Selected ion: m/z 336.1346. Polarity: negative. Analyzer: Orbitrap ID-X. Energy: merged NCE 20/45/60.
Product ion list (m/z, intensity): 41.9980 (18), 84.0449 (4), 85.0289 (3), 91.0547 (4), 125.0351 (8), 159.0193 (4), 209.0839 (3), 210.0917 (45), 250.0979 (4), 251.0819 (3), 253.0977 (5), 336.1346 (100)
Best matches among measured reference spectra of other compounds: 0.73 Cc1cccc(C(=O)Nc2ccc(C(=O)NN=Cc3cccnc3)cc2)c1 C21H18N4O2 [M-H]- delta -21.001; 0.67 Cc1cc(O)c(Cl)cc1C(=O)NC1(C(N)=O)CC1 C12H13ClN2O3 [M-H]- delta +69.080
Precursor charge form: [M-H]-
Formulas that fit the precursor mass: C15H23F3NO2P (+0.1 ppm), C16H23ClF3NO (-0.4 ppm), C19H19N3O3 (-2.3 ppm); 25 CHNOPSFCl formulas within 5 ppm
Formula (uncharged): C19H19N3O3
Degree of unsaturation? 12
Top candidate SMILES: Cc1ccccc1C(=O)Nc1ccc(C(=O)NNC(=O)C2CC2)cc1
Identity: N-(4-{[2-(cyclopropylcarbonyl)hydrazino]carbonyl}phenyl)-2-methylbenzamide
